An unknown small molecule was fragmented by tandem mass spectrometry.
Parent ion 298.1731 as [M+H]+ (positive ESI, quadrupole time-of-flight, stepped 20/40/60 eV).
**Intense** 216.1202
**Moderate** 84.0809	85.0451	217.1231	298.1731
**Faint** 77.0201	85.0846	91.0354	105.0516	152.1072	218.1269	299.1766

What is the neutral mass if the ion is [M+H]+? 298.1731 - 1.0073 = 297.1658 Da.
Mass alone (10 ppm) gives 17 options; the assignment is C15H21F2N3O, error +1.9 ppm, RDBE 6.
How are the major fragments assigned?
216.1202 C11H16F2NO+, loss of C4H6N2
152.1072 C9H14NO+, loss of C6H8F2N2
85.0451 C5H6F+, loss of C10H16FN3O
84.0809 C5H10N+, loss of C10H12F2N2O
77.0201 C3H3F2+, loss of C12H19N3O
Annotated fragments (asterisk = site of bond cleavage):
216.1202 *CC1CCCN1C(=O)CC1CC(F)(F)C1
84.0809 *CC1CCCN1*
77.0201 *CC(F)(F)C*
Everything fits C1(F)(F)CC(CC(=O)N2CCCC2Cn2ccnc2C)C1, a C15H21F2N3O molecule.
